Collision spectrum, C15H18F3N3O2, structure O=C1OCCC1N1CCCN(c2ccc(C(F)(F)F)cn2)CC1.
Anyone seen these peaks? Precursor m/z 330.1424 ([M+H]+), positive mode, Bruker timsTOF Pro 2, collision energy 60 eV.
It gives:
| Mass | relative abundance |
| ---: | ---: |
| 114.0558 | 0.039 |
| 126.0159 | 0.067 |
| 128.0314 | 0.023 |
| 146.0219 | 0.592 |
| 148.0375 | 0.106 |
| 162.0538 | 0.047 |
| 163.0488 | 0.051 |
| 164.0328 | 0.025 |
| 173.0333 | 0.022 |
| 175.0485 | 1.000 |
| 187.0490 | 0.045 |
| 189.0645 | 0.128 |
| 201.0641 | 0.033 |
| 203.0798 | 0.072 |
| 215.0799 | 0.040 |
CCS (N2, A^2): 166.9
